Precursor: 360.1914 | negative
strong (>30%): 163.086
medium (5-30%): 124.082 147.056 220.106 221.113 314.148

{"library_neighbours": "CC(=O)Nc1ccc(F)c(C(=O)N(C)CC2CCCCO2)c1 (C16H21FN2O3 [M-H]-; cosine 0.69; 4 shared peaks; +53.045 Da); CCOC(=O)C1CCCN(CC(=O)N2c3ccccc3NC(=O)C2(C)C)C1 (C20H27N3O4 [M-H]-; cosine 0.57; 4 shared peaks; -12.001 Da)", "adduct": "[M-H]-", "formula": "C19H27N3O4", "fragments": "314.148 C17H20N3O3-; 163.086 C9H11N2O-; 147.056 C8H7N2O-", "smiles": "c1cc(NC(=O)CN2CCCC(C(=O)OCC)C2)ccc1C(=O)N(C)C", "name": "ethyl 1-({[4-(dimethylcarbamoyl)phenyl]carbamoyl}methyl)piperidine-3-carboxylate", "instrument": "Bruker timsTOF Pro 2", "collision_energy": "40 eV", "ccs": "200.7"}
